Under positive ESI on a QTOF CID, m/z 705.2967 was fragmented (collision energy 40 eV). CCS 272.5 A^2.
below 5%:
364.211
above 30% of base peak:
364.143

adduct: [2M+Na]+
neutral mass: 341.1540
formula: C19H20FN3O2
fragments: 364.143 C19H20FN3NaO2+
